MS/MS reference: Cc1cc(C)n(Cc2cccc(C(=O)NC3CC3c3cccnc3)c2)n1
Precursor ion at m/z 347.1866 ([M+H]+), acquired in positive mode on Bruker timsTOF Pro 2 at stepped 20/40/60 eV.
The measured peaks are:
	347.1868,91 = C21H23N4O+
	251.1182,24 = C16H15N2O+
	213.1025,100 = C13H13N2O+
	185.1082,19 = C12H13N2+
	119.0495,16 = C8H7O+
	118.0652,9 = C8H8N+
	91.0545,25 = C7H7+
	90.0469,15 = C7H6+
CCS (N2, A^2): 178.3
